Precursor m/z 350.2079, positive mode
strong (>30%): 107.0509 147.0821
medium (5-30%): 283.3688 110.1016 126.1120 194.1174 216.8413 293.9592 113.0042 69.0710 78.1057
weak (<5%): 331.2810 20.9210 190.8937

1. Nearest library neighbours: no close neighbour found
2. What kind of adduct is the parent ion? [M+H]+
3. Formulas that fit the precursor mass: C18H27N3O4 (+1.3 ppm), C11H24F5N7 (-2.0 ppm), C12H28N7O3P (+4.3 ppm), C15H31N3O4S (-8.3 ppm), C14H23N9O2 (+9.0 ppm); 28 CHNOPSFCl formulas within 10 ppm
4. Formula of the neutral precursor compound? C18H27N3O4
5. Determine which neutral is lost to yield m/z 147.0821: C8H17N3O3
6. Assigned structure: CCOc1ccc(C(COC)NC(=O)NC2CCC(=O)N(C)C2)cc1
7. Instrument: Bruker timsTOF Pro 2
8. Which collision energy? stepped 20/40/60 eV
9. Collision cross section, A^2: 205.4
